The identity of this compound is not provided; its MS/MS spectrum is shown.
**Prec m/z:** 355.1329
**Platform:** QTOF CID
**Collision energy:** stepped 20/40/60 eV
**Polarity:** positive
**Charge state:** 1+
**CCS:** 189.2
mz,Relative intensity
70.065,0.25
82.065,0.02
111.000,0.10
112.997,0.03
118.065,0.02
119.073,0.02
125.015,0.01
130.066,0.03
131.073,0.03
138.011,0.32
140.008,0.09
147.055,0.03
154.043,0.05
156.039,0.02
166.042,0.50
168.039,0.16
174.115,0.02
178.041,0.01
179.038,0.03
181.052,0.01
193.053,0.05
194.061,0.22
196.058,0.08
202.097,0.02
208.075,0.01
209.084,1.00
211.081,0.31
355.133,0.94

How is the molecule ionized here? [M+H]+
Fragment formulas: 209.084 C11H14ClN2+; 166.042 C9H9ClN+; 138.011 C7H5ClN+; 111.000 C6H4Cl+; 70.065 C4H8N+
Q: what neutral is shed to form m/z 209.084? C8H6N2O
Neutral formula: C19H19ClN4O
Sum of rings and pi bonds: 12
Can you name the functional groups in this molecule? tertiary amine, aniline nitrogen, benzene ring, piperazine, pyrimidine, aryl chloride
Proposed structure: O=c1[nH]c(CN2CCN(c3cccc(Cl)c3)CC2)nc2ccccc12
